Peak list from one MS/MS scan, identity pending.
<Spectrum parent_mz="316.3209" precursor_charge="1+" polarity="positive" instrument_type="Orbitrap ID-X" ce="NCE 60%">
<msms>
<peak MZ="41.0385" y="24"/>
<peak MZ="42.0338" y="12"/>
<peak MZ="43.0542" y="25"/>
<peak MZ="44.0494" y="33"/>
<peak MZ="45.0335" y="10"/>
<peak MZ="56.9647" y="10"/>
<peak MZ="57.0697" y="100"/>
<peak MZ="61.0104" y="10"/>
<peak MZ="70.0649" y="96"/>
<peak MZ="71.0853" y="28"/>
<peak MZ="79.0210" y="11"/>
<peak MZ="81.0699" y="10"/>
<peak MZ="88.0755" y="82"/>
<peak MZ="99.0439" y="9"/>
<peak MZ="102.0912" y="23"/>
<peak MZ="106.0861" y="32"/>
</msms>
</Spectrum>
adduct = [M+NH4]+
precursor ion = C19H42NO2+
formula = C19H38O2
class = Fatty acid esters
np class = Fatty acids / Fatty esters / Wax monoesters
name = Methyl stearate
smiles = CCCCCCCCCCCCCCCCCC(=O)OC
reported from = Vaccinium vitis-idaea, Pueraria montana, Cinnamomum philippinense, among others
